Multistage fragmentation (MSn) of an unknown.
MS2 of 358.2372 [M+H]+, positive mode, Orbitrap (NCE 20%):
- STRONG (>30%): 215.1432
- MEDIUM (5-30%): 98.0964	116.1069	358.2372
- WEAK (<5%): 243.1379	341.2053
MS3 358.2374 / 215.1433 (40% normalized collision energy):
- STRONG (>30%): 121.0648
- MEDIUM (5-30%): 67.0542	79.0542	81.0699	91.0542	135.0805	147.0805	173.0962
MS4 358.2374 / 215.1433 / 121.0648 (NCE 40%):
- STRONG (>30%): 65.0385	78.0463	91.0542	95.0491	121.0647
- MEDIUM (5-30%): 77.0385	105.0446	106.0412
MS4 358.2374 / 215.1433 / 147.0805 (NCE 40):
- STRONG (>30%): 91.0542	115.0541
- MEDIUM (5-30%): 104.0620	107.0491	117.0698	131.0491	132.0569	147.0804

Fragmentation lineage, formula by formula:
C22H32NO3+, minus C7H13NO2 gives C15H19O+, minus C7H10 gives C8H9O+
C22H32NO3+, minus C7H13NO2 gives C15H19O+, minus C5H8 gives C10H11O+
FORMULA: C22H31NO3
SMILES: COc1cccc(CC2(C(=O)NC3CCCCC3O)CC3CCC2C3)c1
